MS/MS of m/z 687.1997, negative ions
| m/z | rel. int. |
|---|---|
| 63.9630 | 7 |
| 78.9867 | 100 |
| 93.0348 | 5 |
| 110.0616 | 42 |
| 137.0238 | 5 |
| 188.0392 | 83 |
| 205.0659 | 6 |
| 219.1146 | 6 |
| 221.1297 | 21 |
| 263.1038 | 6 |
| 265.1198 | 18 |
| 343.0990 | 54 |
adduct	[2M-H]-
formula	C14H20N2O6S
groups	carboxylic acid, amide, sulfonamide, piperidine, furan
smiles	Cc1oc(CNC(=O)C2CCCCN2S(C)(=O)=O)cc1C(=O)O
instrument	Bruker timsTOF Pro 2
collision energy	60 eV
ccs	252.7
